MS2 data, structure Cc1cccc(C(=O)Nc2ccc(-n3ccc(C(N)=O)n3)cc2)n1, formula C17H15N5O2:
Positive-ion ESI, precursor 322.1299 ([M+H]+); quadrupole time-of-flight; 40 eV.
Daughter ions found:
Low abundance: 65.0384 142.0514 [C9H6N2+] 156.0560 [C9H6N3+] 304.1198 [C17H14N5O+] | Less abundant: 120.0454 [C7H6NO+] 305.1037 [C17H13N4O2+] | Abundant: 92.0500 [C6H6N+] 212.0461 [C11H6N3O2+]
CCS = 186.7
